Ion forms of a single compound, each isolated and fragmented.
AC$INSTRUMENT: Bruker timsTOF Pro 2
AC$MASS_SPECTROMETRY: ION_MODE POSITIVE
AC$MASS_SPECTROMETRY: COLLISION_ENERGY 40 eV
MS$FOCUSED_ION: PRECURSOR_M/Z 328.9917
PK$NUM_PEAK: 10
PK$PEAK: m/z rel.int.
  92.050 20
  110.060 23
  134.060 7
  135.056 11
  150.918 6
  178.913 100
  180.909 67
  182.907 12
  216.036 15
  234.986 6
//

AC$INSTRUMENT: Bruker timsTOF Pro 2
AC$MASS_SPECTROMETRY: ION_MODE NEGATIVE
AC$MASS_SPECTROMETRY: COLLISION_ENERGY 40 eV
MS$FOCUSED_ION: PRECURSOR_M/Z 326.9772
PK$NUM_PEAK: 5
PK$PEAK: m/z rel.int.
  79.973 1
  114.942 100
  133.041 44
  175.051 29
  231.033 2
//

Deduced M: 327.9844 from 328.9917 as [M+H]+, 327.9845 from 326.9772 as [M-H]-.
Composition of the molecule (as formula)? C13H10Cl2N2O2S. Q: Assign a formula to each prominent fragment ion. from the [M+H]+ precursor, 216.036 C11H8N2OS+; 178.913 C5HCl2OS+; 135.056 C7H7N2O+; 134.060 C8H8NO+; 92.050 C6H6N+. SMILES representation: CC(=O)Nc1cccc(NC(=O)c2cc(Cl)sc2Cl)c1.
